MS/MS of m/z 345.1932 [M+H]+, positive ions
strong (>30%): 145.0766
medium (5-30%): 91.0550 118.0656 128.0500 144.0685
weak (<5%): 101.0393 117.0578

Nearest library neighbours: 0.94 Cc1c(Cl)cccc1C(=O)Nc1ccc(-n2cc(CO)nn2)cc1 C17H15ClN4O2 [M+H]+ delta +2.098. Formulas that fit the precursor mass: C16H29N2O4P (-1.7 ppm), C18H24N4O3 (+3.1 ppm), C12H25N8O2P (+6.1 ppm), C15H28N4O3S (-6.6 ppm), C13H22F2N8O (-7.4 ppm); 41 CHNOPSFCl formulas within 10 ppm. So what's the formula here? C18H24N4O3. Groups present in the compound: amide, alcohol, benzene ring. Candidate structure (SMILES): O=C(CCCC1CCOCC1)Nc1ccc(-n2cc(CO)nn2)cc1. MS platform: Bruker timsTOF Pro 2. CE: 40 eV. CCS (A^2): 184.5.
